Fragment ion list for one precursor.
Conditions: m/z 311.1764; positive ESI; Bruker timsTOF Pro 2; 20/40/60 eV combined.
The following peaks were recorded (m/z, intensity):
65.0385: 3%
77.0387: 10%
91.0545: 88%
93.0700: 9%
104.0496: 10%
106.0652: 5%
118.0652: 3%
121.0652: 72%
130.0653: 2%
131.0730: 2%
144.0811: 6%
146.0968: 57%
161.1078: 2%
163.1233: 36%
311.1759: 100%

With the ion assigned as [M+H]+, the free molecule has mass 311.1764 - 1.0073 = 310.1691.
Accurate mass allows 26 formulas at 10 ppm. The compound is C19H22N2O2 (+3.2 ppm, 10 rings plus double bonds).
Explaining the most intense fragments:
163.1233 C10H15N2+, loss of C9H8O2
146.0968 C10H12N+, loss of C9H11NO2
144.0811 C10H10N+, loss of C9H13NO2
121.0652 C8H9O+, loss of C11H14N2O
106.0652 C7H8N+, loss of C12H15NO2
104.0496 C7H6N+, loss of C12H17NO2
93.0700 C7H9+, loss of C12H14N2O2
91.0545 C7H7+, loss of C12H16N2O2; benzyl/tropylium
77.0387 C6H5+, loss of C13H18N2O2; phenyl
Here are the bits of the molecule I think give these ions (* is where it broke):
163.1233 *NC1CCN(c2ccccc2)C1
146.0968 *C1CCN(c2ccccc2)C1
144.0811 *C1CCN(c2ccccc2)C1
121.0652 *Cc1ccccc1OC
Final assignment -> 2-(2-methoxyphenyl)-N-(1-phenylpyrrolidin-3-yl)acetamide, C19H22N2O2, COc1ccccc1CC(=O)NC1CCN(c2ccccc2)C1
